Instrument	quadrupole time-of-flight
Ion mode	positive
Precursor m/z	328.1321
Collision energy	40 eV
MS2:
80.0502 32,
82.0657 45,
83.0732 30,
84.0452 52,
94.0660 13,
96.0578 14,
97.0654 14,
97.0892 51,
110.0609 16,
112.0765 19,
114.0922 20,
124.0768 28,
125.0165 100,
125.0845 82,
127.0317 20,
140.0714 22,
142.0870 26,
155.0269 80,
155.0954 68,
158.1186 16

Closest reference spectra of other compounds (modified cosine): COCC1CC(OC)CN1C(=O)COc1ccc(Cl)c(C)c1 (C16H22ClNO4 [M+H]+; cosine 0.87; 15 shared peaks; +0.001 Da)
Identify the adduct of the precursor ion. [M+H]+
Neutral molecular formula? C16H22ClNO4
Functional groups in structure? amide, methoxy, benzene ring, pyrrolidine, aryl chloride
Which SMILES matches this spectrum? COCC1CC(OC)CN1C(=O)COc1cccc(Cl)c1C
